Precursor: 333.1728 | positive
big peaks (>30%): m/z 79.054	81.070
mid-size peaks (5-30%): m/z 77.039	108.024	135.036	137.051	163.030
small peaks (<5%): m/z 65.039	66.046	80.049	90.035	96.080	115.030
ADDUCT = [M+H]+
NEUTRAL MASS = 332.1649
FORMULA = C17H21FN4O2
PRECURSOR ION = C17H22FN4O2+
GROUPS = amide; tertiary amine; nitrile; benzene ring; aryl fluoride
SMILES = CN(C)C1(CNC(=O)C(=O)Nc2ccc(F)c(C#N)c2)CCCC1
NAME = N'-(3-cyano-4-fluorophenyl)-N-{[1-(dimethylamino)cyclopentyl]methyl}ethanediamide
INSTRUMENT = Bruker timsTOF Pro 2
COLLISION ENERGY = 60 eV
CCS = 188.7
